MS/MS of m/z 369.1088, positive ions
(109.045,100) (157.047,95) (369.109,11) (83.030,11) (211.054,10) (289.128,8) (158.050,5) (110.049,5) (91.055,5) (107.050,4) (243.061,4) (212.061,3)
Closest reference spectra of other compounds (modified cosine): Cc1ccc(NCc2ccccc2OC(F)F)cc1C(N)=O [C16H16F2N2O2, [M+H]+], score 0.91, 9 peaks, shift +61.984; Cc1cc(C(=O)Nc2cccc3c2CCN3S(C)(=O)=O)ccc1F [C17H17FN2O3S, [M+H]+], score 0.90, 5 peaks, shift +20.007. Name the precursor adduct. [M+H]+. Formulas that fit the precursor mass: C16H17FN2O7 (-1.2 ppm), C15H23F2O4PS (-2.0 ppm), C17H18F2N2O3S (+2.5 ppm); 138 CHNOPSFCl formulas within 10 ppm. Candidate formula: C17H18F2N2O3S. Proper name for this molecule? 1-{[2-(difluoromethoxy)phenyl]methyl}-1,2,3,4-tetrahydroquinoline-7-sulfonamide. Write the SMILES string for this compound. NS(=O)(=O)c1ccc2c(c1)N(Cc1ccccc1OC(F)F)CCC2. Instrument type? Bruker timsTOF Pro 2. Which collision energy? 20/40/60 eV combined. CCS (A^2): 177.7.
